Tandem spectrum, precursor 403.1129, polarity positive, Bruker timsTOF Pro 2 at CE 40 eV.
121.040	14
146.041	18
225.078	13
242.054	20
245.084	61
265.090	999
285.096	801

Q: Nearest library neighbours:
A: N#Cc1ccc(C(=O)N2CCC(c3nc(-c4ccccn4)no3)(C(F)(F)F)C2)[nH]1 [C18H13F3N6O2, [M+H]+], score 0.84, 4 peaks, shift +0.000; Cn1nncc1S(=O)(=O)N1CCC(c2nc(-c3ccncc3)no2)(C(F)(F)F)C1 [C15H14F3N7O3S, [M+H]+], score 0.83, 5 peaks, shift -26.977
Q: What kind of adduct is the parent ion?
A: [M+H]+
Q: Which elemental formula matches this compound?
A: C18H13F3N6O2
Q: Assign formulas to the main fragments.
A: 285.096 C12H12F3N4O+; 245.084 C12H10FN4O+
Q: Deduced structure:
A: N#Cc1ccc(C(=O)N2CCC(c3nc(-c4cccnc4)no3)(C(F)(F)F)C2)[nH]1
